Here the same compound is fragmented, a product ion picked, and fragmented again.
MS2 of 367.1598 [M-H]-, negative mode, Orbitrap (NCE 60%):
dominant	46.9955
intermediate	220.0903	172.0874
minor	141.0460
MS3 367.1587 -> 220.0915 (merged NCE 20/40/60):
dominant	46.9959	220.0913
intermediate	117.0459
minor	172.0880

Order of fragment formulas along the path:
C20H23N4OS- -(C9H9NO)-> C11H14N3S-
1. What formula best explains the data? C20H24N4OS
2. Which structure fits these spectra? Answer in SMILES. CSCCC(NC(=O)NCCc1ccccc1)c1nc2ccccc2[nH]1
